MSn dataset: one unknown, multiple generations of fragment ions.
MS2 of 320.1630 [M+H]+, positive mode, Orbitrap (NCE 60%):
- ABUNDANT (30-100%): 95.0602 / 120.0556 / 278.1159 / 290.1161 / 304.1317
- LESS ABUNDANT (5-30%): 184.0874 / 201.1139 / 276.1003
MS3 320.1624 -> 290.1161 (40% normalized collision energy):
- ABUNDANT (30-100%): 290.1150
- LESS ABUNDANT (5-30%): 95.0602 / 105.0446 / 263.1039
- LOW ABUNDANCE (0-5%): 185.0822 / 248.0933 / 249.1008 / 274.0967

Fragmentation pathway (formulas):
C17H18N7+ -(C2H6)-> C15H12N7+
What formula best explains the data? C17H17N7. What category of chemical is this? Pyrimidines and pyrimidine derivatives. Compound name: Pik-iii. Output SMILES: n1ccc(Nc2nccc(-c3cnc(N)nc3CC3CC3)n2)cc1.
